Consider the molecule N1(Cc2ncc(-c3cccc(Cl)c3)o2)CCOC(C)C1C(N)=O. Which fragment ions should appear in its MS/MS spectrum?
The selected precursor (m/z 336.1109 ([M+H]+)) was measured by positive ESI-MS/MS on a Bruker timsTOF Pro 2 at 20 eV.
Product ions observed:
98.0605 ... 3 / 99.0687 ... 8 / 112.0763 ... 3 / 137.0160 ... 8 / 157.0986 ... 7 /
192.0218 ... 97 / 194.0377 ... 9 / 291.0897 ... 100 / 336.1118 ... 25
